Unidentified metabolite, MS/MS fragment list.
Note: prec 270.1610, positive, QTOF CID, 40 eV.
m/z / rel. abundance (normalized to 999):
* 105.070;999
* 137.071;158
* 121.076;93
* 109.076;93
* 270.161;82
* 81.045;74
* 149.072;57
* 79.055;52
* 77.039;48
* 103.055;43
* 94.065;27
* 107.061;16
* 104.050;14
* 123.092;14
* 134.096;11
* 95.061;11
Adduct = [M+H]+
Formula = C16H19N3O
Rdbe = 9
Smiles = Cc1cccc(CNC(=O)C2CCc3cncn3C2)c1
